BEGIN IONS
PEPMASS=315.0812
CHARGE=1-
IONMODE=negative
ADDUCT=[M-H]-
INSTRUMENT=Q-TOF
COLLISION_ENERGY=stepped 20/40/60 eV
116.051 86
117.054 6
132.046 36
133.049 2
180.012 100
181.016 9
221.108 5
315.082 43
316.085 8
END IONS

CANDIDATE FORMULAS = C14H10F2N6O (+0.2 ppm), C16H16N2O3S (+1.0 ppm), C12H15F2N4O2P (-5.0 ppm), C14H13FN6S (-6.9 ppm); 64 CHNOPSFCl formulas within 10 ppm
FORMULA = C16H16N2O3S
FRAGMENTS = 180.012 C8H6NO2S-; 116.051 C8H6N-
SMILES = c1cccc(C(CO)NS(=O)(=O)c2ccc(C#N)cc2C)c1
